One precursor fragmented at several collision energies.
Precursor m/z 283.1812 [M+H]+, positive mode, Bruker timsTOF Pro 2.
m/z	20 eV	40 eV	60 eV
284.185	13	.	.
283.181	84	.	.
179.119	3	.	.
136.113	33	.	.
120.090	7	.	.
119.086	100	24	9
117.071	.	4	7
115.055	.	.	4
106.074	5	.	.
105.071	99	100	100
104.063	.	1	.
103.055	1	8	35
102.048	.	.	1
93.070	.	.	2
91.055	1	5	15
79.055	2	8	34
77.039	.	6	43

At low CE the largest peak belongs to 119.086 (C9H11+); by high CE, 105.071 (C8H9+) is largest.
Product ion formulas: 136.113 C9H14N+, 119.086 C9H11+, 105.071 C8H9+, 103.055 C8H7+, 91.055 C7H7+, 79.055 C6H7+, 77.039 C6H5+
Suggest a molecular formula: C18H22N2O
Best-matching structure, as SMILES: Cc1ccc(CNC(=O)NCCc2ccccc2C)cc1
